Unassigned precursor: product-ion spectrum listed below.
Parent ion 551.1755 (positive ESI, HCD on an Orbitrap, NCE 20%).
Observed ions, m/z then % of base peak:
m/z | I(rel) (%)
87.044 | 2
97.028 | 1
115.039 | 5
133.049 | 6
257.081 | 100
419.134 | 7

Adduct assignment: [M+H]+. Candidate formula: C26H30O13. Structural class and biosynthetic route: Shikimates and Phenylpropanoids > Flavonoids. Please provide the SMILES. OC1C(CO)OC(Oc2ccc(C(=O)C=Cc3ccc(O)cc3)c(O)c2)C(OC2OCC(O)(CO)C2O)C1O. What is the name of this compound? Licraside. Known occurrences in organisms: Glycyrrhiza uralensis, Glycyrrhiza inflata, Glycyrrhiza glabra, Glycyrrhiza aspera.
